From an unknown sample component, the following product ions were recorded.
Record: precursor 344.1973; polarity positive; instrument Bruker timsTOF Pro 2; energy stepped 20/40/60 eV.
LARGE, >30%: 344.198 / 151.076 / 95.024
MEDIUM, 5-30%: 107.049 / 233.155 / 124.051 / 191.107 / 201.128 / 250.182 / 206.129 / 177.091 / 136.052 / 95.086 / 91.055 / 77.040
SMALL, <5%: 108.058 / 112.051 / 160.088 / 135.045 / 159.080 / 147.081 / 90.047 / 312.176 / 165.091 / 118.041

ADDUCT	[M+H]+
NEUTRAL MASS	343.1896
PRECURSOR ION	C19H26N3O3+
FRAGMENTS	250.182 C15H24NO2+, 233.155 C15H21O2+, 201.128 C14H17O+, 191.107 C12H15O2+, 151.076 C9H11O2+, 124.051 C5H6N3O+, 107.049 C7H7O+, 95.024 C4H3N2O+
DIAGNOSTIC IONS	107.049 = hydroxybenzyl
FORMULA	C19H25N3O3
RDBE	9
GROUPS	amide; methoxy; benzene ring; piperidine; pyrazole
SMILES	COc1ccc(CCC2CCCCN2C(=O)c2cc[nH]n2)cc1OC
NAME	2-[2-(3,4-dimethoxyphenyl)ethyl]-1-(1H-pyrazole-3-carbonyl)piperidine
